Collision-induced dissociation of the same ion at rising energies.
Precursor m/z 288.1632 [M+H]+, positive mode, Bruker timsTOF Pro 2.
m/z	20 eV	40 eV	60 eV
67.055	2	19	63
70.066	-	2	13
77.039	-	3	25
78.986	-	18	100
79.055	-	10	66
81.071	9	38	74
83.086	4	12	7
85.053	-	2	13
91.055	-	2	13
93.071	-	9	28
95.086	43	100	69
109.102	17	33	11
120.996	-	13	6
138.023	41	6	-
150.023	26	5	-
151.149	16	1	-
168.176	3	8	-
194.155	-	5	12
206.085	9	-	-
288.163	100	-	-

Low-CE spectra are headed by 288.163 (C14H26NO3S+); high-CE spectra are headed by 78.986 (CH3O2S+).
Q: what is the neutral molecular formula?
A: C14H25NO3S
Q: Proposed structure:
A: S(C)(=O)(=O)CC(=O)N1CCCC1CC1CCCCC1
